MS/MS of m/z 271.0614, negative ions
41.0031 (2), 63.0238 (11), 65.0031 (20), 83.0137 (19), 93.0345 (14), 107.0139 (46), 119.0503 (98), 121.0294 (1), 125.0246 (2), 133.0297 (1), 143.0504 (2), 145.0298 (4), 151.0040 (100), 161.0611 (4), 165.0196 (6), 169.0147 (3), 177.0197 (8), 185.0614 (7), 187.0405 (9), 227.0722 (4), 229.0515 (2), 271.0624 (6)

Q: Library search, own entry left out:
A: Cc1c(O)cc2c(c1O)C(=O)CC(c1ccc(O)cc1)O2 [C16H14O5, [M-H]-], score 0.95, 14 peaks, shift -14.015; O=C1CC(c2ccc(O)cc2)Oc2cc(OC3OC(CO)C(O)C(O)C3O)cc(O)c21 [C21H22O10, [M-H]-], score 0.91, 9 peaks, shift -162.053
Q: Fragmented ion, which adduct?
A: [M-H]-
Q: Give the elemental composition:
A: C15H12O5
Q: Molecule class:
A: Phenylpropanoids and polyketides > Linear 1,3-diarylpropanoids
Q: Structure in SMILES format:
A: O=C(C=Cc1ccc(O)cc1)c1c(O)cc(O)cc1O
Q: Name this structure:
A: naringenin chalcone
Q: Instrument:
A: Orbitrap ID-X
Q: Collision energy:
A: NCE 45
